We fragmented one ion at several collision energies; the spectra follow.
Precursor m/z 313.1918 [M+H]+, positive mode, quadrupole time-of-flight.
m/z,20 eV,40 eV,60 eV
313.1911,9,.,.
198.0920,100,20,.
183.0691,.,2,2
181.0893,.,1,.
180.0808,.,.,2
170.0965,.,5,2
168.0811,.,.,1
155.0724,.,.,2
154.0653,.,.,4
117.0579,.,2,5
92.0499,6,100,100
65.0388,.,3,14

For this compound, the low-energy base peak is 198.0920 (C13H12NO+) and the high-energy base peak is 92.0499 (C6H6N+).
Can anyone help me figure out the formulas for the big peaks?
198.0920 C13H12NO+, 92.0499 C6H6N+, 65.0388 C5H5+
Assigned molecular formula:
C19H24N2O2
Molecular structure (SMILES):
CC1CN(Cc2ccc(OCc3ccccn3)cc2)CC1CO
